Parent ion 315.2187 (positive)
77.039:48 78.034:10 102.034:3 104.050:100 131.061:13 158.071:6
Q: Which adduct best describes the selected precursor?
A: [M+H]+
Q: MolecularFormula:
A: C18H26N4O
Q: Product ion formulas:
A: 158.071 C9H8N3+; 104.050 C7H6N+; 77.039 C6H5+
Q: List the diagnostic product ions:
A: 77.039 = phenyl
Q: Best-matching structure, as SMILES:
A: COC(CNCc1ccc(-n2cncn2)cc1)C1CCCCC1
Q: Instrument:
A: Bruker timsTOF Pro 2
Q: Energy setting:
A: 60 eV
Q: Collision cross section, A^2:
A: 186.9
